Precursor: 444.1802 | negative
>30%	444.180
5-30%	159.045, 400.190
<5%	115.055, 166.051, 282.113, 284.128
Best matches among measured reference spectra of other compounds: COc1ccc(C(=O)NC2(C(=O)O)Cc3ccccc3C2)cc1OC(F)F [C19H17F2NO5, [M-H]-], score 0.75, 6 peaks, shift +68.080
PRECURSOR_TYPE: [M-H]-
Formula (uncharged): C27H27NO5
Give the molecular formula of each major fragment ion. 400.190 C26H26NO3-; 282.113 C17H16NO3-; 159.045 C10H7O2-
Proposed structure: O(CCc1cccc(C)c1)c1cc(C(=O)NC2(C(=O)O)Cc3ccccc3C2)ccc1OC
Instrument: Orbitrap ID-X
Energy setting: 20% (normalized)
